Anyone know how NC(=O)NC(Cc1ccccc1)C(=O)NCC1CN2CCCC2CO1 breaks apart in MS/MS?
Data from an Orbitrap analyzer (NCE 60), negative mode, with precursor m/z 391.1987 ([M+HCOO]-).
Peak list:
s (30-100%): [44.9977]
m (5-30%): [41.9980 [CNO-],210.1238 [C10H16N3O2-]]
w (0-5%): [91.0547 [C7H7-],285.1599 [C17H21N2O2-]]
